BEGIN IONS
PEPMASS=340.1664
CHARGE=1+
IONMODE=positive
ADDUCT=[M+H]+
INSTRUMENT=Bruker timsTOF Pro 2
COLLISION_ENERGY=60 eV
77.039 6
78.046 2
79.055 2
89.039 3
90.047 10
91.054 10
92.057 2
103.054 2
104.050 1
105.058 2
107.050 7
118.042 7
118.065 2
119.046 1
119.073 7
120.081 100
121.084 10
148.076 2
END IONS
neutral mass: 339.1583
formula: C19H21N3O3
fragments: 120.081 C8H10N+; 119.073 C8H9N+; 107.050 C7H7O+; 91.054 C7H7+; 90.047 C7H6+
diagnostic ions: 91.054 = benzyl/tropylium; 77.039 = phenyl
smiles: CNC(=O)c1ccc(CN(C)CCn2c(=O)oc3ccccc32)cc1
